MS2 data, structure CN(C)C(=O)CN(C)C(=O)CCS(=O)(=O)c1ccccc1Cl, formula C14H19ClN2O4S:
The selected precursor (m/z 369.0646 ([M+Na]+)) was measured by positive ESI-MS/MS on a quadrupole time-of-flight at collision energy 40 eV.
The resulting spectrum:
86.062 5 <C4H8NO+>
95.034 7
98.059 5 <C5H8NO+>
109.051 7
137.069 9 <C5H10N2NaO+>
139.085 5 <C5H12N2NaO+>
143.080 4
171.113 11 <C8H15N2O2+>
193.096 100 <C8H14N2NaO2+>
369.060 12
